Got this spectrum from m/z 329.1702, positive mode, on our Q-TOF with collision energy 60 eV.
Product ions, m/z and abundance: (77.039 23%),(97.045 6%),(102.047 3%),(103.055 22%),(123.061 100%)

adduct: [M+H]+
neutral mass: 328.1621
precursor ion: C16H26FN2O2S+
diagnostic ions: 77.039 = phenyl
formula: C16H25FN2O2S
rdbe: 5
smiles: CCC1CN(S(C)(=O)=O)CCC1NCc1ccc(F)c(C)c1
